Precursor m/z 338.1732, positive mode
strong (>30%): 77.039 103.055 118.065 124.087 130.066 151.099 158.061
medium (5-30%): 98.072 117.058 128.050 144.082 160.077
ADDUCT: [M+H]+
FORMULA: C17H19N7O
FRAGMENTS: 151.099 C7H11N4+, 124.087 C6H10N3+, 98.072 C4H8N3+, 77.039 C6H5+
RDBE: 12
GROUPS: amide, benzene ring
SMILES: CCc1nnc2n1CCN(C(=O)c1nnn(-c3ccccc3)c1C)C2
NAME: 4-{3-ethyl-5H,6H,7H,8H-[1,2,4]triazolo[4,3-a]pyrazine-7-carbonyl}-5-methyl-1-phenyl-1H-1,2,3-triazole
INSTRUMENT: Bruker timsTOF Pro 2
COLLISION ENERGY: 60 eV
CCS: 188.0
